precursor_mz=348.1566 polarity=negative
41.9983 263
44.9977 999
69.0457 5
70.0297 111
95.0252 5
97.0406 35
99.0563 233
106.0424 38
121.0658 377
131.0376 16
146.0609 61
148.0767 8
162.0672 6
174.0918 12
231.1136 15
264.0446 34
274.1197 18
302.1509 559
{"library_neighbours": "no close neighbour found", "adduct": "[M+HCOO]-", "formula": "C16H21N3O3", "diagnostic_ions": "41.9983 = cyanate", "smiles": "CCc1cccc2c1OCCC2NC(=O)N1CCNC(=O)C1", "instrument": "Orbitrap ID-X, MSn scans merged into one pseudo-MS2", "collision_energy": "NCE 15/20/40/60 merged"}
